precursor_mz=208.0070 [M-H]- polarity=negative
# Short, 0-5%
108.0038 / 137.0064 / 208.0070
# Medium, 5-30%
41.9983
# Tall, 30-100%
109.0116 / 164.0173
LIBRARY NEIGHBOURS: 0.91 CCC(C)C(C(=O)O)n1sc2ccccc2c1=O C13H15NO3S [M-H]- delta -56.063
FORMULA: C9H7NO3S
FRAGMENTS: 164.0173 C8H6NOS-; 41.9983 CNO-
DIAGNOSTIC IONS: 41.9983 = cyanate
GROUPS: carboxylic acid; benzene ring
SMILES: c1ccc2c(=O)n(CC(=O)O)sc2c1
INSTRUMENT: Orbitrap ID-X, MSn scans merged into one pseudo-MS2
COLLISION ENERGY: NCE 15/20/40/60 merged
